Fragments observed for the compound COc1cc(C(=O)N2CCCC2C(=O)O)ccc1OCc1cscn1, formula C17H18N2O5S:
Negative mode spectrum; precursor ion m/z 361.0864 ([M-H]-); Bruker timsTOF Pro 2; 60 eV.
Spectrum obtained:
mass: [205.074, 203.059, 177.079, 176.072, 175.064, 175.027, 160.076, 136.016, 122.037, 121.029, 114.056, 107.014]
int: [52, 60, 7, 8, 17, 12, 22, 15, 94, 9, 10, 100]
annotation: ["C11H11NO3-", "C11H9NO3-", "C10H11NO2-", "C10H10NO2-", null, "C9H5NO3-", "C10H10NO-", null, "C7H6O2-", "C7H5O2-", "C5H8NO2-", "C6H3O2-"]
Collision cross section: 176.8
